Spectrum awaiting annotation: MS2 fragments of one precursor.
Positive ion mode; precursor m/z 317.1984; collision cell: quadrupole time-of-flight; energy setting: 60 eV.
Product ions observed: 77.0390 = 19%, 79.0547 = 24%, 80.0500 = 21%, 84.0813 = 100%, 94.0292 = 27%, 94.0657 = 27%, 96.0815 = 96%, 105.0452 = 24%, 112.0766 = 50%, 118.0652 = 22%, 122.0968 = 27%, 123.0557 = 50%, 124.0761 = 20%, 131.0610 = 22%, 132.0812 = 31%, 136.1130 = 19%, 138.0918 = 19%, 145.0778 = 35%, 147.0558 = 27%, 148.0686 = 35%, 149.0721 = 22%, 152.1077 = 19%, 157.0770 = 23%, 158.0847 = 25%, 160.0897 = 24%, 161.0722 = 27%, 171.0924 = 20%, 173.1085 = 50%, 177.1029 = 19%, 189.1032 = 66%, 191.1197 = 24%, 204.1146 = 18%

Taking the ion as [M+H]+, the neutral mass is 317.1984 - 1.0073 = 316.1911 Da.
Formula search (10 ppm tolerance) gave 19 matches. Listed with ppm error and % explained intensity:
C14H25FN4O3 +0.2 ppm, 63%
C17H24N4O2 +3.8 ppm, 93%
C12H25ClN8 +6.5 ppm, 65%
C10H21FN10O +8.7 ppm, 90%
Coverage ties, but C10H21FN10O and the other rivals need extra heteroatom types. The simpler C17H24N4O2 is right (+3.8 ppm; RDBE 8).
What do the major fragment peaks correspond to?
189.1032 C11H13N2O+, loss of C6H12N2O
173.1085 C11H13N2+, loss of C6H12N2O2
145.0778 C9H9N2+, loss of C8H16N2O2
132.0812 C9H10N+, loss of C8H15N3O2
123.0557 C6H7N2O+, loss of C11H18N2O
122.0968 C8H12N+, loss of C9H13N3O2
112.0766 C6H10NO+, loss of C11H15N3O
96.0815 C6H10N+, loss of C11H15N3O2
84.0813 C5H10N+, loss of C12H15N3O2; tetrahydropyridinium (piperidine type)
The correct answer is 4-{4-[(2-oxopiperidin-1-yl)methyl]piperidin-1-yl}pyridine-2-carboxamide, C17H24N4O2, SMILES C1(CN2CCCCC2=O)CCN(c2ccnc(C(N)=O)c2)CC1.
